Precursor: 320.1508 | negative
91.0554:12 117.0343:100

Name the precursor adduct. [M-H]-. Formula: C17H23NO5. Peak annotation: 117.0343 C8H5O-, 91.0554 C7H7-. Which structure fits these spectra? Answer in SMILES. C(=O)(O)c1ccc(CC(=O)N2CC(COC)OC(C)(C)C2)cc1. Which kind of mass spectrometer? Bruker timsTOF Pro 2. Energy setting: 60 eV. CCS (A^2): 181.6.
